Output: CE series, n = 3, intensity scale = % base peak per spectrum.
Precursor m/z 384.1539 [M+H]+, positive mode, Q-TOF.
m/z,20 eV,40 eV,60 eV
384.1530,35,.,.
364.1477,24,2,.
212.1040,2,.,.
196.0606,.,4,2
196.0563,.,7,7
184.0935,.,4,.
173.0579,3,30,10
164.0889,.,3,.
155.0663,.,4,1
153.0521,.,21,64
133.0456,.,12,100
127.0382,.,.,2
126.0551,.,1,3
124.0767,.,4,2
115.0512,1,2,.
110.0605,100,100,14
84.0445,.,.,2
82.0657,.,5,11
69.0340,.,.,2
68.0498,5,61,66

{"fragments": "364.1477 C18H20F2N3O3+; 173.0579 C9H8F3+; 110.0605 C6H8NO+; 82.0657 C5H8N+; 68.0498 C4H6N+", "formula": "C18H20F3N3O3", "smiles": "Cc1noc(C)c1CN(C)C(=O)C(=O)NC(C)c1cccc(C(F)(F)F)c1"}
